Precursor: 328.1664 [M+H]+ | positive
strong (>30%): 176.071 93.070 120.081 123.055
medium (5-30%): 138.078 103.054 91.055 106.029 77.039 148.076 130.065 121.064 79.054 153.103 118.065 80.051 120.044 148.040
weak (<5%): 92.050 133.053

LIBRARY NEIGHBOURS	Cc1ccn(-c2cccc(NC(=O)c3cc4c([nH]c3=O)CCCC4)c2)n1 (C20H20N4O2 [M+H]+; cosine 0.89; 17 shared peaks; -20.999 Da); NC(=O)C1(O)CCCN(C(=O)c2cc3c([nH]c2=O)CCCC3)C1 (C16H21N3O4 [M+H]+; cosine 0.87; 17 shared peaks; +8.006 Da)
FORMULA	C18H21N3O3
SMILES	N(CC)(C(=O)c1cc2c([nH]c1=O)CCCC2)c1ccc(OC)nc1
NAME	N-ethyl-N-(6-methoxypyridin-3-yl)-2-oxo-1,2,5,6,7,8-hexahydroquinoline-3-carboxamide
INSTRUMENT	Bruker timsTOF Pro 2
COLLISION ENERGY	60 eV
CCS	175.8
